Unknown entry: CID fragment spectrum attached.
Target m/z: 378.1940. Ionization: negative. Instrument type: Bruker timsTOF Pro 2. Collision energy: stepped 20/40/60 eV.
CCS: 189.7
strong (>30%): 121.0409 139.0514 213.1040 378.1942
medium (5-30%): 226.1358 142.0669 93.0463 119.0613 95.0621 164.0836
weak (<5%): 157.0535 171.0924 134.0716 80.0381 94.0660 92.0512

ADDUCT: [M-H]-
PRECURSOR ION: C21H24N5O2-
FORMULA: C21H25N5O2
GROUPS: amide, benzene ring, morpholine, imidazole, pyrazole
SMILES: Cc1nn(-c2ccccc2)c(C)c1C1COCCN1C(=O)CCc1ncc[nH]1
